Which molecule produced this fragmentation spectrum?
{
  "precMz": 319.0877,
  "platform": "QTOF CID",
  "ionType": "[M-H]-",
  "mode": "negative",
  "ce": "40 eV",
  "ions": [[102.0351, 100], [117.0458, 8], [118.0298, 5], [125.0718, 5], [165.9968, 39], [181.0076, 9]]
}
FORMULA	C14H16N4O3S
SMILES	CN(C)Cc1nc(CNS(=O)(=O)c2cccc(C#N)c2)co1
